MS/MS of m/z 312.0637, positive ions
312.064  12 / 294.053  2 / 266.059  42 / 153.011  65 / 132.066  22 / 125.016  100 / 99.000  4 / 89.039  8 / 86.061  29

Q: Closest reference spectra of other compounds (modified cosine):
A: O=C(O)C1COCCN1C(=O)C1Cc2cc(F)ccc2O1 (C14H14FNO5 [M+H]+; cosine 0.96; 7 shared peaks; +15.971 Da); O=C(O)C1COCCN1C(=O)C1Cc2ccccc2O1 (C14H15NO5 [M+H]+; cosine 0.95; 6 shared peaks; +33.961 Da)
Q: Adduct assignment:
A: [M+H]+
Q: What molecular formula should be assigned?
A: C14H14ClNO5
Q: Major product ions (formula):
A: 266.059 C13H13ClNO3+, 153.011 C8H6ClO+, 125.016 C7H6Cl+
Q: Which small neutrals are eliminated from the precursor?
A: CH2O2 (formic acid (or H2O + CO)) to 266.059
Q: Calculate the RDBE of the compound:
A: 8
Q: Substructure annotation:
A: carboxylic acid, amide, benzene ring, morpholine, aryl chloride
Q: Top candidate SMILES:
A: O=C(O)C1COCCN1C(=O)C1Cc2cc(Cl)ccc2O1
Q: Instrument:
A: Bruker timsTOF Pro 2
Q: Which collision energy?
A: stepped 20/40/60 eV
Q: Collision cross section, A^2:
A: 167.2
